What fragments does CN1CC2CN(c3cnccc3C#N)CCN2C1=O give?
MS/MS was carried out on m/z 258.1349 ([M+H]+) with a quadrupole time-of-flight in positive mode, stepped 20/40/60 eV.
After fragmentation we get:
125.072=0.06 = C6H9N2O+
132.058=0.07 = C7H6N3+
146.072=0.07 = C8H8N3+
160.088=0.04 = C9H10N3+
199.099=0.11 = C11H11N4+
241.109=0.08 = C13H13N4O+
258.136=1.00 = C13H16N5O+
